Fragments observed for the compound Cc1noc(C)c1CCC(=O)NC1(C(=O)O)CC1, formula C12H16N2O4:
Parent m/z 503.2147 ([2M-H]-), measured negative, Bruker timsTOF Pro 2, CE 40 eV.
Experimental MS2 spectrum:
m/z          Int.
100.0394     789
150.0541     50
207.1152     331
251.1044     999
